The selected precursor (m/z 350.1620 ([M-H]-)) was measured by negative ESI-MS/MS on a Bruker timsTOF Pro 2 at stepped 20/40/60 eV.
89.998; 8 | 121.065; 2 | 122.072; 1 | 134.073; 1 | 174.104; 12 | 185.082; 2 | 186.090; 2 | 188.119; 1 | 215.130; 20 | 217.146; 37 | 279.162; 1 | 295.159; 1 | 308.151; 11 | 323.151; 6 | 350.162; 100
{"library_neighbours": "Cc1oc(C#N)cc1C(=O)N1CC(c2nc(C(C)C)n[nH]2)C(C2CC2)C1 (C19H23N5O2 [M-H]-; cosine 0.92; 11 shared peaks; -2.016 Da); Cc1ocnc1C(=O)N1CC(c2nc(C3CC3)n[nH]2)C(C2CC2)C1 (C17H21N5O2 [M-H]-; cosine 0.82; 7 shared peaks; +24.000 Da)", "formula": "C19H21N5O2", "fragments": "323.151 C18H19N4O2-, 308.151 C17H18N5O-, 217.146 C12H17N4-, 215.130 C12H15N4-, 174.104 C10H12N3-, 89.998 C5NO-", "smiles": "C(=O)(c1cc(C#N)oc1C)N1CC(c2nc(C3CC3)n[nH]2)C(C2CC2)C1"}
